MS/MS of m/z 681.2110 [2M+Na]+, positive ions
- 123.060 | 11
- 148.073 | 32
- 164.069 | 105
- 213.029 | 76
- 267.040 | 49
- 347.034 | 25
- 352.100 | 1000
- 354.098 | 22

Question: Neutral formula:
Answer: C15H20FNO4S
Question: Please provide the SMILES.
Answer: Cc1ccc(CS(=O)(=O)N2CCCC(CC(=O)O)C2)cc1F
Question: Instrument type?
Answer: Bruker timsTOF Pro 2
Question: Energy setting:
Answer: 60 eV
Question: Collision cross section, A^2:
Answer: 242.4
